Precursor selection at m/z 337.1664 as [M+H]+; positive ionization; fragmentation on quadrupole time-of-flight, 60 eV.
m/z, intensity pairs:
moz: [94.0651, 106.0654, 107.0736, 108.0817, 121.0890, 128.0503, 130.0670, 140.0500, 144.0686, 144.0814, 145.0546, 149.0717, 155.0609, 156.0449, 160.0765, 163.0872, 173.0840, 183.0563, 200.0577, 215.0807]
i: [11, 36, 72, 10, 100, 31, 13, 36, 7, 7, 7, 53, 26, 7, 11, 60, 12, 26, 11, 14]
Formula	C19H20N4O2
Smiles	Cc1ccc(CNC(=O)NCc2cc(OC)nc3ccccc23)cn1
